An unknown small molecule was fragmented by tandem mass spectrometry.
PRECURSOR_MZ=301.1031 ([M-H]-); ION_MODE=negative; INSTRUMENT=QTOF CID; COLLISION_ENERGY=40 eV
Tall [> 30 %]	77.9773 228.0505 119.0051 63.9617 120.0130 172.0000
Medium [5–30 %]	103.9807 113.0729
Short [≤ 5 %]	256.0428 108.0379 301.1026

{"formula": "C13H19FN2O3S", "smiles": "CN(C)C(=O)C(C)(C)NS(=O)(=O)Cc1ccc(F)cc1"}
